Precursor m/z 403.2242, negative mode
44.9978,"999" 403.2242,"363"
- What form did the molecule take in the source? [M+Cl]-
- Which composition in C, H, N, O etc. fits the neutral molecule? C21H36O5
- Which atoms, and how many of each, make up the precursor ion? C21H36ClO5-
- How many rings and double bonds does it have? 4
- Chemical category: Lipids and lipid-like molecules > Steroids and steroid derivatives > Hydroxysteroids
- Assigned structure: CC12CCC(O)CC1CCC1C2C(O)CC2(C)C1CCC2(O)C(O)CO
- Name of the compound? Cortol
- Instrument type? Orbitrap ID-X
- Energy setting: merged NCE 20/30/60
